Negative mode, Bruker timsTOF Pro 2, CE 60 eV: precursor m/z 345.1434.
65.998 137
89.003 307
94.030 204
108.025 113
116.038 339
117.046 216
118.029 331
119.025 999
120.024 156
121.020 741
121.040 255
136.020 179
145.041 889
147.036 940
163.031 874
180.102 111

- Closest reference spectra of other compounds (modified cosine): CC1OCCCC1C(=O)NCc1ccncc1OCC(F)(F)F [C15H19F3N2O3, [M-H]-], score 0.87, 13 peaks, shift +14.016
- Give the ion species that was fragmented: [M-H]-
- Empirical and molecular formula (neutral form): C16H21F3N2O3
- What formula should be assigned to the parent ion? C16H20F3N2O3-
- Major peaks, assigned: 163.031 C8H4FN2O-; 145.041 C8H5N2O-; 121.040 C6H5N2O-; 119.025 C6H3N2O-; 118.029 C7H4NO-; 117.046 C7H5N2-; 116.038 C7H4N2-; 89.003 C6HO-
- Anyone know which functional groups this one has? amide, pyridine, trifluoromethyl
- What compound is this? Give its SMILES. C(F)(F)(F)COc1cnccc1CNC(=O)C1CCCOC1CC
- Library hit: 2-ethyl-N-{[3-(2,2,2-trifluoroethoxy)pyridin-4-yl]methyl}oxane-3-carboxamide
